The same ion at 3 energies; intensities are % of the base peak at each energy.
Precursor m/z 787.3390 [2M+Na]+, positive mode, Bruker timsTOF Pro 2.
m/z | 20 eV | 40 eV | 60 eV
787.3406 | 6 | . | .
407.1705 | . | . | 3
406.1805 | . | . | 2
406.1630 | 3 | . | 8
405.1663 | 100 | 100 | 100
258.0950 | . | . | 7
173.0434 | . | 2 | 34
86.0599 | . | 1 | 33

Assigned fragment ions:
173.0434 C6H6N4NaO+, 86.0599 C4H8NO+
Provide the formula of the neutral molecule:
C19H22N6O3
Which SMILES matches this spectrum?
CCc1cccc(NC(=O)N2CCOCC2c2noc(-c3cnn(C)c3)n2)c1
